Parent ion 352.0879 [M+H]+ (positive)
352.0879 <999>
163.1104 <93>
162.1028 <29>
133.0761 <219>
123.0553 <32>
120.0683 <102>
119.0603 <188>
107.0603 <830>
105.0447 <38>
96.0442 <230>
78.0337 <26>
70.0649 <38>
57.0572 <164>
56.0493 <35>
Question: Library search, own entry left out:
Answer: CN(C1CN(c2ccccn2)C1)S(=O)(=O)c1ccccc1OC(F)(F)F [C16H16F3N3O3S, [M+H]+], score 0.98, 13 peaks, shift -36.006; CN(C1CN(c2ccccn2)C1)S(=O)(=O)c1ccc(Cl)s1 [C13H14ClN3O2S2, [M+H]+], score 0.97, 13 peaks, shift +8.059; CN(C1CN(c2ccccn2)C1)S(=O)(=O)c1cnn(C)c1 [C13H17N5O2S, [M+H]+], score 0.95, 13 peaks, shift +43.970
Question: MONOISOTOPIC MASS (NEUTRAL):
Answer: 351.0808
Question: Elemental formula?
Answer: C16H18ClN3O2S
Question: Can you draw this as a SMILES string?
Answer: Cc1c(Cl)cccc1S(=O)(=O)N(C)C1CN(c2ccccn2)C1
Question: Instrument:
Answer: Orbitrap ID-X
Question: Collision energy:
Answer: NCE 20/45/60 merged
